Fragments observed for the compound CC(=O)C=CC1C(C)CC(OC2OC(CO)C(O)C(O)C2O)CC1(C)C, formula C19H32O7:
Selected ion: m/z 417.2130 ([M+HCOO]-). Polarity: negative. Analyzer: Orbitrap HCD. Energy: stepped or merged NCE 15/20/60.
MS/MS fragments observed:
(417.2106; 30)
(371.2057; 5) C19H31O7-
(161.0457; 2)
(44.9978; 100) CHO2-
